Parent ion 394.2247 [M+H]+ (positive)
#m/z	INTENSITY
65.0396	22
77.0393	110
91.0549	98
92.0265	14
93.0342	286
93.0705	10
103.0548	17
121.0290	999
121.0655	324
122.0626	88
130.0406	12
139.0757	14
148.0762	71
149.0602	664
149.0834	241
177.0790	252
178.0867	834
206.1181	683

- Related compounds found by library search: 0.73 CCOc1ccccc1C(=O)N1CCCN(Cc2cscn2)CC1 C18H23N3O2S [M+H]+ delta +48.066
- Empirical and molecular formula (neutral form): C22H27N5O2
- Common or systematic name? N-{2-[4-(6-cyanopyridin-3-yl)piperazin-1-yl]ethyl}-3-ethoxy-N-methylbenzamide
- 2D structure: CCOc1cccc(C(=O)N(C)CCN2CCN(c3ccc(C#N)nc3)CC2)c1
- Instrument: Bruker timsTOF Pro 2
- CE: 60 eV
- Collision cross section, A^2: 211.8
